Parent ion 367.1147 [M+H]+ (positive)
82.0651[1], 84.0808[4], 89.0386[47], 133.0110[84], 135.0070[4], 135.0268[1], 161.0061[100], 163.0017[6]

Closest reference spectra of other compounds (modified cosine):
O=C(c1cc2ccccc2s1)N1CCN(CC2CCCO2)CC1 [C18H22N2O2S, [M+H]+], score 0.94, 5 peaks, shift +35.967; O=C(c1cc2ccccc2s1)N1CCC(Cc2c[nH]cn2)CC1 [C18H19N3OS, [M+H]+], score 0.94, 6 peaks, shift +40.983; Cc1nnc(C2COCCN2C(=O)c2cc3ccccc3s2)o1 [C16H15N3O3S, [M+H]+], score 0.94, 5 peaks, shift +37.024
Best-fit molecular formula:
C17H22N2O3S2
Notable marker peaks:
84.0808 = tetrahydropyridinium (piperidine type)
double_bond_equivalents:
8
Assigned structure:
CCCS(=O)(=O)N1CCC(NC(=O)c2cc3ccccc3s2)CC1
MS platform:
Bruker timsTOF Pro 2
CE:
60 eV
Collision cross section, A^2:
183.9
